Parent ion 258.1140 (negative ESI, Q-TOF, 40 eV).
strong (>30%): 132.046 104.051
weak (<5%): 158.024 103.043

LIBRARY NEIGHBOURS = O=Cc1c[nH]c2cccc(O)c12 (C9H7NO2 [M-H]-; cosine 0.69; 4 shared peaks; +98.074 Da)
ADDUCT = [M-H]-
NEUTRAL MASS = 259.1208
FORMULA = C15H17NO3
PRECURSOR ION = C15H16NO3-
RDBE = 8
GROUPS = amide, benzene ring, furan
SMILES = c12ccoc1cc(NC(=O)C1CCCOCC1)cc2
